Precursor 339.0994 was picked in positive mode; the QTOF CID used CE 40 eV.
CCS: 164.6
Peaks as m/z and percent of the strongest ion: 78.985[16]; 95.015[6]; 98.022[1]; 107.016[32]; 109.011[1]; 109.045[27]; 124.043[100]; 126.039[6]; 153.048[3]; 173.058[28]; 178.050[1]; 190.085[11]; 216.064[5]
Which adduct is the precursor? [M+H]+
Neutral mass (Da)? 338.0912
Formula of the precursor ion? C13H18F3N2O3S+
Which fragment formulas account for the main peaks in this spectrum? 173.058 C9H8F3+; 124.043 C3H10NO2S+; 107.016 C3H7O2S+
Formula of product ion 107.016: C3H7O2S+
Q: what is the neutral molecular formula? C13H17F3N2O3S
Functional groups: urea; benzene ring; trifluoromethyl
Structural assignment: CS(=O)(=O)CCNC(=O)NC(Cc1ccccc1)C(F)(F)F
